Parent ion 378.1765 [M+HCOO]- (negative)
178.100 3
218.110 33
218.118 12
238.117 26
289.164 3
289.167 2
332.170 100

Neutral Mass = 333.1776
Formula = C14H22F3N5O
Smiles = Cc1n[nH]cc1CNC(=O)NCC1CCN(CC(F)(F)F)CC1
Instrument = Bruker timsTOF Pro 2
Collision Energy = 20/40/60 eV combined
Ccs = 189.8
